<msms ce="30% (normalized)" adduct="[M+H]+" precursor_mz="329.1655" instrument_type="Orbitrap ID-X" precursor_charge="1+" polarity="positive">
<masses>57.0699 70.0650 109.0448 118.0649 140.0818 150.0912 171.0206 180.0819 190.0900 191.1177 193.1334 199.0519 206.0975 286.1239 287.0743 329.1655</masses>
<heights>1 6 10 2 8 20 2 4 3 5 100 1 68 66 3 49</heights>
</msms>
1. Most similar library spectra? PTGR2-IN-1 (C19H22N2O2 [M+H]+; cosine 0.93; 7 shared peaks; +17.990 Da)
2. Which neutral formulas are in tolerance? C19H21FN2O2 (-1.5 ppm), C13H27Cl2FN4 (-4.4 ppm), C12H26F2N4S2 (+4.7 ppm); 23 CHNOPSFCl formulas within 5 ppm
3. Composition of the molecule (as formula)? C19H21FN2O2
4. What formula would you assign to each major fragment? 286.1239 C17H17FNO2+, 206.0975 C12H13FNO+, 193.1334 C11H17N2O+, 150.0912 C9H12NO+, 109.0448 C7H6F+
5. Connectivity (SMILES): COc1ccccc1N1CCN(C(=O)Cc2cccc(F)c2)CC1
